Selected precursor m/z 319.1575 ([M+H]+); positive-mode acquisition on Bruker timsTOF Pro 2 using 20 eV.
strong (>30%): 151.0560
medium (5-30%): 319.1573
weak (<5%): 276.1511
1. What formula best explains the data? C16H19FN4O2
2. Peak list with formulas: 276.1511 C15H19FN3O+; 151.0560 C9H8FO+
3. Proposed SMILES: Cc1cc(C(=O)N2CCC(c3nnc(N)o3)CC2)cc(C)c1F
